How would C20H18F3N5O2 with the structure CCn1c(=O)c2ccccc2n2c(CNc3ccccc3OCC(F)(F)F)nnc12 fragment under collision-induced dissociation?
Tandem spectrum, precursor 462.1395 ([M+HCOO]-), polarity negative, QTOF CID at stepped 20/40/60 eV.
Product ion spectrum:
Ion m/z: 185.046, 213.078, 338.105, 356.114, 376.121, 396.127, 416.133
intensity: 780, 1000, 183, 128, 163, 69, 649
